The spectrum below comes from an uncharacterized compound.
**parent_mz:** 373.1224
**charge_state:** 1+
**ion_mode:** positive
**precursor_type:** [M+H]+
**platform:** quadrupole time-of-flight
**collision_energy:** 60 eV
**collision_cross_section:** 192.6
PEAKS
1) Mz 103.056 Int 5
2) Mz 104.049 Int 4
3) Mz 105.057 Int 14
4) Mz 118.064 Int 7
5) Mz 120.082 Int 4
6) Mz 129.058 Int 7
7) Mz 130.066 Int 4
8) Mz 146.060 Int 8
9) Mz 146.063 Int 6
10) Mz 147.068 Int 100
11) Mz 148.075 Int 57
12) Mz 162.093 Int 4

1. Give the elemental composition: C19H20N2O4S
2. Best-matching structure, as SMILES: COc1ccc2c(c1)CCCN2S(=O)(=O)c1ccc2c(c1)CCC(=O)N2
